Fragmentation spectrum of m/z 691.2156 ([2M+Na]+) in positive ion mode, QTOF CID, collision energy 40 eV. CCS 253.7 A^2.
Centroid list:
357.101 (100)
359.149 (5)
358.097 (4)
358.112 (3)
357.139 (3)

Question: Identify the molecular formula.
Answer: C17H16F2N2O3
